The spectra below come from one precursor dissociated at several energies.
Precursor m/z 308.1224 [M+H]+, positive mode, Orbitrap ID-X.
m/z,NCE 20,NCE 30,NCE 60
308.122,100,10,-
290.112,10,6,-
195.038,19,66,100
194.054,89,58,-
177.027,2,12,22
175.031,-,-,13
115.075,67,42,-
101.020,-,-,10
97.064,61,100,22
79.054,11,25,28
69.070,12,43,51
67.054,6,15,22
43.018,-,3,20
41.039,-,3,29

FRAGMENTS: 290.112 C12H15F3N3O2+, 194.054 C6H7F3N3O+, 177.027 C6H4F3N2O+, 115.075 C6H11O2+, 97.064 C6H9O+, 79.054 C6H7+, 69.070 C5H9+, 67.054 C5H7+
FORMULA: C12H16F3N3O3
SMILES: C(=O)(NC1(CCO)CCOC1)c1n[nH]c(C(F)(F)F)c1C
